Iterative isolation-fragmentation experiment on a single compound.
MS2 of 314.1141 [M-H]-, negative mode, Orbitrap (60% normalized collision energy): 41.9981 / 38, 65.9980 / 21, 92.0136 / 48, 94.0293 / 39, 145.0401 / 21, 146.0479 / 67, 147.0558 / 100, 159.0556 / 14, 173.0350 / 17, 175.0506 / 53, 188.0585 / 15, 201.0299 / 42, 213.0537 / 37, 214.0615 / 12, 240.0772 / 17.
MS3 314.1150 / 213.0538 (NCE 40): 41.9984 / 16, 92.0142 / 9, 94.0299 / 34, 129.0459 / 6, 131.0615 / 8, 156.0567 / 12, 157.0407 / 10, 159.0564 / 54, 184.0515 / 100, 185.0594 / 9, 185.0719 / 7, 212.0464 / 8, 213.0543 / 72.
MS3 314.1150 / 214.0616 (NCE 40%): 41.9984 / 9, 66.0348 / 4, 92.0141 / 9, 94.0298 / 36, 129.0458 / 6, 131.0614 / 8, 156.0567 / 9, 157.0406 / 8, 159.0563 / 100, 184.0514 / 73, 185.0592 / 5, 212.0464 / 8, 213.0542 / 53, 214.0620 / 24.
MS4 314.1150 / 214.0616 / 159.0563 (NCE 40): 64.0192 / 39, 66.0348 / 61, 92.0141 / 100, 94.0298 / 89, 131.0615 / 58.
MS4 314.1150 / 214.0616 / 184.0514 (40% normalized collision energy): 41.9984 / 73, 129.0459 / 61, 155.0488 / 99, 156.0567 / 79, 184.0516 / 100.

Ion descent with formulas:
C16H16N3O4-, minus C5H9O2 gives C11H7N3O2-
C16H16N3O4-, minus C5H8O2 gives C11H8N3O2-, minus C2HNO gives C9H7N2O-
C16H16N3O4-, minus C5H8O2 gives C11H8N3O2-, minus CH2O gives C10H6N3O-
{"formula": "C16H17N3O4", "smiles": "Cc1nc(-c2ccco2)[nH]c(=O)c1C(=O)N1CCC2CC2(O)C1"}
